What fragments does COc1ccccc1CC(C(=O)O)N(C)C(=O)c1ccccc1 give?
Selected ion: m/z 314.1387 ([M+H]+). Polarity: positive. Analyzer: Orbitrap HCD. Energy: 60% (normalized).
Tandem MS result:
strong (>30%): 95.049 105.033
medium (5-30%): 77.038 149.084 164.107
weak (<5%): 53.038 108.057 117.057 121.065 123.080 132.081 133.089 134.060 135.081
